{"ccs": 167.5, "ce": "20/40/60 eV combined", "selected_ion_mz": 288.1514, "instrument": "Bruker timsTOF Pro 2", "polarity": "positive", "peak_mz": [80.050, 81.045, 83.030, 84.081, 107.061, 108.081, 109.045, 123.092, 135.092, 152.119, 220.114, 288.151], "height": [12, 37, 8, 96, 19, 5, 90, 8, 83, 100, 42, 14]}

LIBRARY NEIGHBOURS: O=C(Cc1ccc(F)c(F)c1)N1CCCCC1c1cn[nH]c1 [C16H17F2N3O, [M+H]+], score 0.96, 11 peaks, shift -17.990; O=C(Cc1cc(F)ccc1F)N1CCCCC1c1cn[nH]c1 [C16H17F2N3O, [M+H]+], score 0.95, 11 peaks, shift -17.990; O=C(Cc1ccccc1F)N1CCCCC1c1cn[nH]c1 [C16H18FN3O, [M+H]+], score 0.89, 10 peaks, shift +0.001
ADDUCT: [M+H]+
CANDIDATE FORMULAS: C8H20ClF2N7 (+1.6 ppm), C16H18FN3O (+2.6 ppm), C16H21N3S (-5.2 ppm), C19H17N3 (+6.5 ppm); 16 CHNOPSFCl formulas within 10 ppm
FORMULA: C16H18FN3O
PRECURSOR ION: C16H19FN3O+
DIAGNOSTIC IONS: 109.045 = fluorobenzyl, 84.081 = tetrahydropyridinium (piperidine type)
GROUPS: amide, benzene ring, piperidine, pyrazole, aryl fluoride
SMILES: O=C(Cc1ccc(F)cc1)N1CCCCC1c1cn[nH]c1
